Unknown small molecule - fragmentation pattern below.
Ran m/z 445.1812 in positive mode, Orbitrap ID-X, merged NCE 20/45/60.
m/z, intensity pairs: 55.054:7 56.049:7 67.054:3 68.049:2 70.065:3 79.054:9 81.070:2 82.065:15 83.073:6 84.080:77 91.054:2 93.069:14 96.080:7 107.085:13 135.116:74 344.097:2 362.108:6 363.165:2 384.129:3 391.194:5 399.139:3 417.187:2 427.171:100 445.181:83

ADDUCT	[M+H]+
FORMULA	C25H30Cl2N2O
SMILES	OC(c1cc(C23CC4CC(CC(C4)C2)C3)nc2c(Cl)cc(Cl)cc12)C1CCCCN1
